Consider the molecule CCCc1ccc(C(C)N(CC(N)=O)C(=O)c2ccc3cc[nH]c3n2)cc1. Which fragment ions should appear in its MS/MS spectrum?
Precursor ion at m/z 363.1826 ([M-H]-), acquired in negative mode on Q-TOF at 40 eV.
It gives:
strong (>30%): 173.060 160.052 [C8H6N3O-] 142.041 [C8H4N3-] 117.046 [C7H5N2-] 116.038 [C7H4N2-]
medium (5-30%): 199.039 [C10H5N3O2-] 172.051 [C9H6N3O-] 171.043
Ion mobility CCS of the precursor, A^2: 196.0
